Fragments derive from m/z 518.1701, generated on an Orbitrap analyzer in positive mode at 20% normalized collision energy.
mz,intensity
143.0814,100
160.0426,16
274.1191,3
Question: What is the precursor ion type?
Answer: [M+H]+
Question: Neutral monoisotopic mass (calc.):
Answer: 517.1631
Question: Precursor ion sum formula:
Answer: C23H28N5O7S+
Question: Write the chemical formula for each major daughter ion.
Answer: 160.0426 C6H10NO2S+; 143.0814 C6H11N2O2+
Question: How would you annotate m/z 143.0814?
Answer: C6H11N2O2+
Question: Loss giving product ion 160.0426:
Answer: C17H18N4O5
Question: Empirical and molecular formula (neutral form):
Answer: C23H27N5O7S
Question: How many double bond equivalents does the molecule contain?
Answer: 13
Question: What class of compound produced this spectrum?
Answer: Amino acids, peptides, and analogues
Question: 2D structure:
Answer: CCN1CCN(C(=O)NC(C(=O)NC2C(=O)N3C2SC(C)(C)C3C(=O)O)c2ccccc2)C(=O)C1=O
Question: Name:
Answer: piperacillin
